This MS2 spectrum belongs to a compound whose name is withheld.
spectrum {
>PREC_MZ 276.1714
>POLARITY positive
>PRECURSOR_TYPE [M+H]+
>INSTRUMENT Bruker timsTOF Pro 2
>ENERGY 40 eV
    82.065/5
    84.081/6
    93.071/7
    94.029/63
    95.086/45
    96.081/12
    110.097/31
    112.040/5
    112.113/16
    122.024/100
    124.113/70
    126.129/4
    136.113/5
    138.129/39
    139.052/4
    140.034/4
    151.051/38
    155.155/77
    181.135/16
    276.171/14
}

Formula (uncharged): C15H21N3O2. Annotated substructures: amide, phenol, tertiary amine, pyridine, piperidine. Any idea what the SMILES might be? CN1CCC2C(CCCN2C(=O)c2ncccc2O)C1.
